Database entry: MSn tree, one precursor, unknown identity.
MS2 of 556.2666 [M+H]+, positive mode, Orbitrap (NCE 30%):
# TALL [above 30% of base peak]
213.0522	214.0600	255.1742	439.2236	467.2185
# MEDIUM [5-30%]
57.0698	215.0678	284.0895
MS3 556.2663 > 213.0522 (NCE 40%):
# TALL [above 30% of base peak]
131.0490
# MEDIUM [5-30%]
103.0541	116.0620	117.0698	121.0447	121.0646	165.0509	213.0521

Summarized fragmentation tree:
C32H37F3NO4+ -(C21H29NO3)-> C11H8F3O+
FORMULA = C32H36F3NO4
SMILES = Cc1cc(OC(CCC(F)(F)F)c2ccc(C(=O)NCCC(=O)O)cc2)cc(C)c1-c1ccc(C(C)(C)C)cc1
NAME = Adomeglivant
